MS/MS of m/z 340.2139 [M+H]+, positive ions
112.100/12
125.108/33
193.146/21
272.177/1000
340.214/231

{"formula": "C19H25N5O", "groups": "amide, tertiary amine, benzene ring, piperazine, imidazole", "smiles": "O=C(CN1CCN(CCn2ccnc2)CC1)N1CCc2ccccc21", "instrument": "Bruker timsTOF Pro 2", "collision_energy": "20 eV", "ccs": "258.8"}
